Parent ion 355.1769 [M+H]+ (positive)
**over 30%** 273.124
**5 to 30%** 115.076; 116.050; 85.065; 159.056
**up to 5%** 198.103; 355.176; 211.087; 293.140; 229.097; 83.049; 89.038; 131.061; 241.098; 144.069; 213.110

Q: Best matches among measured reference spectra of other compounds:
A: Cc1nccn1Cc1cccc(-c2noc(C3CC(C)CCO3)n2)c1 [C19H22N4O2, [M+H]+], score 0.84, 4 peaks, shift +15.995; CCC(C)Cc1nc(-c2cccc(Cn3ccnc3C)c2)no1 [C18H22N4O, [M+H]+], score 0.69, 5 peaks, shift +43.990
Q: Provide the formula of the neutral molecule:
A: C19H22N4O3
Q: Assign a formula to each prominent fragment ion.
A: 273.124 C15H17N2O3+; 159.056 C9H7N2O+; 115.076 C6H11O2+; 85.065 C5H9O+
Q: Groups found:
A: methoxy, benzene ring, imidazole
Q: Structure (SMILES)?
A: COC1(c2nc(-c3cccc(Cn4ccnc4C)c3)no2)CCOCC1
Q: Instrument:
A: Bruker timsTOF Pro 2
Q: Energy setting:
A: 40 eV
Q: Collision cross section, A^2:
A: 196.9
